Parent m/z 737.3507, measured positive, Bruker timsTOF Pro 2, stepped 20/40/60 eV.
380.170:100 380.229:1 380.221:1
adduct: [2M+Na]+
neutral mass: 357.1801
formula: C18H23N5O3
fragments: 380.170 C18H23N5NaO3+
